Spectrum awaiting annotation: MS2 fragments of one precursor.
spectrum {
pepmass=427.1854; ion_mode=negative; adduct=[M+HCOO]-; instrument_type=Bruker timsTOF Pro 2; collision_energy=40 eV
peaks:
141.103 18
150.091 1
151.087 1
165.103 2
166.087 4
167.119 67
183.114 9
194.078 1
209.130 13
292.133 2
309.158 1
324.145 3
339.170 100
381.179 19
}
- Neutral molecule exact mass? 382.1868
- Formula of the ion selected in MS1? C21H26F3N2O4-
- Fragment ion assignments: 381.179 C20H24F3N2O2-, 339.170 C18H22F3N2O-, 209.130 C11H17N2O2-, 183.114 C9H15N2O2-, 167.119 C9H15N2O-, 166.087 C9H12NO2-, 141.103 C7H13N2O-
- Identify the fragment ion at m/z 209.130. C11H17N2O2-
- Which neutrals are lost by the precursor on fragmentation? CH2O2 (formic acid from the adduct) to 381.179
- Which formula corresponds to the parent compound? C20H25F3N2O2
- Rings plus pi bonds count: 8
- Which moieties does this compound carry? amide, benzene ring, trifluoromethyl
- Give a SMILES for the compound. CC(=O)NC(CC1CCC1)C(=O)NC1CC(c2ccc(C(F)(F)F)cc2)C1
